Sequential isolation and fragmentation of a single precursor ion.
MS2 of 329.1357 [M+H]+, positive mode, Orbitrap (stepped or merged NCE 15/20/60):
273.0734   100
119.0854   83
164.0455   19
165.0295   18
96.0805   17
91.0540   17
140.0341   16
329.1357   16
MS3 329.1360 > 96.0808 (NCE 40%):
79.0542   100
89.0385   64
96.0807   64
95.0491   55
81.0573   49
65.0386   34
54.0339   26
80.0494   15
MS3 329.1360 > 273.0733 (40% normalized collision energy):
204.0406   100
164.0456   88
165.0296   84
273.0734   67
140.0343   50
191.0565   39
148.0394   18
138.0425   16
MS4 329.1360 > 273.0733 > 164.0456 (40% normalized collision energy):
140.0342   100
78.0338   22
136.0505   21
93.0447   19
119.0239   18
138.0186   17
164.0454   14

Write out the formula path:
C15H17N6O3+ -(C4H8)-> C11H9N6O3+
Give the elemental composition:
C15H16N6O3
SMILES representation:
CC(C)(C)OC(=O)c1ccc(-n2[nH]cc(-n3ccnn3)c2=O)nc1
Name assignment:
IOX4
